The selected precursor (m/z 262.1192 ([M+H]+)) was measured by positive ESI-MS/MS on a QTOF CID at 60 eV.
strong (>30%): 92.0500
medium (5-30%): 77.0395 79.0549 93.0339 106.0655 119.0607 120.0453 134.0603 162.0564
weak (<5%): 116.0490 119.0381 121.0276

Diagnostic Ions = 77.0395 = phenyl
Formula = C13H15N3O3
Groups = amide, lactam, benzene ring, piperazine
Smiles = N(C(C)=O)c1cccc(C(=O)N2CCNC(=O)C2)c1
